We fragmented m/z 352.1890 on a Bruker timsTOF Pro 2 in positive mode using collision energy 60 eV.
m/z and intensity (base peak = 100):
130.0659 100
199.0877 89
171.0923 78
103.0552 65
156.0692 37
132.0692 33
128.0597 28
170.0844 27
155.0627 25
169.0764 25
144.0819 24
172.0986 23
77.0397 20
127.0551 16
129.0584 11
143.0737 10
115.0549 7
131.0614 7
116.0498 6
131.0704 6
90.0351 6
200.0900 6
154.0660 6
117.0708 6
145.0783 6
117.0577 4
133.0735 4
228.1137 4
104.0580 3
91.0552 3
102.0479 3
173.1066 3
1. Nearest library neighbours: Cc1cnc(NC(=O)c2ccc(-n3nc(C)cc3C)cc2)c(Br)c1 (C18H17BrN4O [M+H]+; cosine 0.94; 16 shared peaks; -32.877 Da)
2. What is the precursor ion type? [M+H]+
3. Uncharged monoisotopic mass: 351.1808
4. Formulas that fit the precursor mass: C16H26N5O2P (-2.0 ppm), C18H21N7O (+2.7 ppm), C19H26FNO4 (-8.2 ppm); 38 CHNOPSFCl formulas within 10 ppm
5. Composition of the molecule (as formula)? C18H21N7O
6. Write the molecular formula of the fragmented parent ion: C18H22N7O+
7. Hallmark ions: 77.0397 = phenyl
8. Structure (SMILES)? Cc1cc(C)n(-c2ccc(C(=O)N3CCCC(c4nnn[nH]4)C3)cc2)n1
